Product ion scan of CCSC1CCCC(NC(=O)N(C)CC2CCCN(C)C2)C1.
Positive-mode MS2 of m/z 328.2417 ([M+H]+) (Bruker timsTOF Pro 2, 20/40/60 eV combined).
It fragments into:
- s (> 30 %): 112.112 [C7H14N+] / 143.155 [C8H19N2+] / 328.242 [C17H34N3OS+]
- m (5–30 %): 81.070 [C6H9+] / 110.097 [C7H12N+]
- w (≤ 5 %): 79.054 [C6H7+] / 98.097 [C6H12N+] / 169.134 [C9H17N2O+]
CCS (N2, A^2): 182.8
